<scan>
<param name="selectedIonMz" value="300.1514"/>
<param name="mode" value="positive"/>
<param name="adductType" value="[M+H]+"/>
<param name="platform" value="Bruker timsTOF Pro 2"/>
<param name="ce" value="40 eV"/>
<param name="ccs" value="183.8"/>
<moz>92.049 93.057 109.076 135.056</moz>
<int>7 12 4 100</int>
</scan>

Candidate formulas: C17H18FN3O (+2.5 ppm), C15H23FNO2P (-3.1 ppm), C17H21N3S (-5.0 ppm), C11H23ClFN3O3 (+9.8 ppm); 25 CHNOPSFCl formulas within 10 ppm
Which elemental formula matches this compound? C17H18FN3O
What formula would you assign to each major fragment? 135.056 C7H7N2O+; 109.076 C6H9N2+; 93.057 C6H7N+; 92.049 C6H6N+
Can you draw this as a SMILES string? O=C(NCc1cccnc1)NC1CC(c2cccc(F)c2)C1
